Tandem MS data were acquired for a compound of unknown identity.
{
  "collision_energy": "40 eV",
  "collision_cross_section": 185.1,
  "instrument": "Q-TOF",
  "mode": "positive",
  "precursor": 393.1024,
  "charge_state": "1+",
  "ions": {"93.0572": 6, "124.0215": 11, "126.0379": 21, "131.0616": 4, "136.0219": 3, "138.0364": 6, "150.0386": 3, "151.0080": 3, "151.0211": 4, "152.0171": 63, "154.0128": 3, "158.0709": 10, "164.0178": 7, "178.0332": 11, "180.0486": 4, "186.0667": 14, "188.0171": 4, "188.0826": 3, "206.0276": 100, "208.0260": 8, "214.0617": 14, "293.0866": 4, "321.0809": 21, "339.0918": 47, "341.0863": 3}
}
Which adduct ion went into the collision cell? [M+H]+
Which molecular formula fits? C20H16N4O3S
Any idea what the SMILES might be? O=C1CCSc2ccc(C(=O)Nc3ccc(Oc4cnccn4)cc3)cc2N1
